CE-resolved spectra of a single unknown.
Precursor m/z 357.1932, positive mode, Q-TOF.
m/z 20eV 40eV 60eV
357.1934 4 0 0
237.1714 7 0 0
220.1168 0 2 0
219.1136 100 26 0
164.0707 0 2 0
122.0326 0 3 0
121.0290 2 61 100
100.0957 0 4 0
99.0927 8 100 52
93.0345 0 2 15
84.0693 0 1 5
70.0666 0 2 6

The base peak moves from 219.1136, C12H15N2O2+, at the lowest energy to 121.0290, C7H5O2+, at the highest.
How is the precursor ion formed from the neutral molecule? [M+H]+. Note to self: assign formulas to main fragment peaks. 219.1136 C12H15N2O2+, 121.0290 C7H5O2+, 99.0927 C5H11N2+, 93.0345 C6H5O+. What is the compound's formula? C19H24N4O3. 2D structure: O=C(c1ccccc1O)N1CCN(Cc2nc(C3CCCC3)no2)CC1.
